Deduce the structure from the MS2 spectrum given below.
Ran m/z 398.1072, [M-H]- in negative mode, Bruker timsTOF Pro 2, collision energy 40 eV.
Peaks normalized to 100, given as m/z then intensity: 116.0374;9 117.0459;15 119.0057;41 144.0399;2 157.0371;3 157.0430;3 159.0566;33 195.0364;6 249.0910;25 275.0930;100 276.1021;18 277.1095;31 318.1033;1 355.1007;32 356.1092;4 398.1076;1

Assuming [M-H]-, subtracting the adduct gives 398.1072 + 1.0073 = 399.1145 Da for the neutral.
Even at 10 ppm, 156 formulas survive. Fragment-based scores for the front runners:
C19H15F2N5O3 +0.5 ppm, 100%
C20H19FN3O3P -0.8 ppm, 99%
C23H18N3O2P +2.0 ppm, 99%
Record: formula C19H15F2N5O3; mass accuracy +0.5 ppm; RDBE 14; chosen by fragment support.
The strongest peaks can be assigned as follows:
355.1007 C18H13F2N4O2-, loss of isocyanic acid (CHNO)
277.1095 C16H13N4O-, loss of C3HF2NO2
275.0930 C16H11N4O-, loss of C3H3F2NO2
159.0566 C9H7N2O-, loss of C10H7F2N3O2
119.0057 C3HF2N2O-, loss of C16H13N3O2
Identified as NC(=O)N1CCc2ccc(NC(=O)c3ccc(-c4noc(C(F)F)n4)cc3)cc21 (molecular formula C19H15F2N5O3).
